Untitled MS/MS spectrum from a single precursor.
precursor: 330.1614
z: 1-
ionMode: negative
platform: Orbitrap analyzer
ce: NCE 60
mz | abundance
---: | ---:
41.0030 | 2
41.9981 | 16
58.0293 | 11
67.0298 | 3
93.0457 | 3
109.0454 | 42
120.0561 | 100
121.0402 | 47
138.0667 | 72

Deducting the [M-H]- adduct from the precursor gives 330.1614 + 1.0073 = 331.1687 Da.
The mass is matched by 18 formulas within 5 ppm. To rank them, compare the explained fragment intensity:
C11H19F2N9O +1.9 ppm, 100%
C18H22FN3O2 -2.8 ppm, 100%
C21H21N3O +0.6 ppm, 86%
Both C18H22FN3O2 and C11H19F2N9O account for the product ions equally. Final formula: C18H22FN3O2 (-2.8 ppm, RDBE 9).
Here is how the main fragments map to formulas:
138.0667 C6H8N3O-, loss of C12H13FO
121.0402 C6H5N2O-, loss of C12H16FNO
120.0561 C6H6N3-, loss of C12H15FO2
109.0454 C7H6F-, loss of C11H15N3O2
93.0457 C5H5N2-, loss of C13H16FNO2
67.0298 C3H3N2-, loss of C15H18FNO2
58.0293 C2H4NO-, loss of C16H17FN2O
41.9981 CNO-, loss of C17H21FN2O; cyanate
All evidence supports C18H22FN3O2 with the connectivity O=C(CCc1cnc[nH]1)N1CCC(O)(Cc2ccccc2F)CC1.
